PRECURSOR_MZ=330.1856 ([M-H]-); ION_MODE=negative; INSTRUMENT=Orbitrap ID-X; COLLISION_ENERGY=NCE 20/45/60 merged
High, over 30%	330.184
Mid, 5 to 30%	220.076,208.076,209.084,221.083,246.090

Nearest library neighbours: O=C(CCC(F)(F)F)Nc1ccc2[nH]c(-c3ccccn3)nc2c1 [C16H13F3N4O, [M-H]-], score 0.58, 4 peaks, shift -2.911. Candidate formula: C23H25NO. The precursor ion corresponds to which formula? C23H24NO-. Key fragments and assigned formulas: 246.090 C17H12NO-, 221.083 C15H11NO-, 220.076 C15H10NO-, 209.084 C14H11NO-, 208.076 C14H10NO-. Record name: C23H25NO. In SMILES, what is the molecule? CC(C)=CCCC1(C)C=Cc2c(c(C)cc3c2[nH]c2ccccc23)O1. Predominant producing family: Rutaceae.
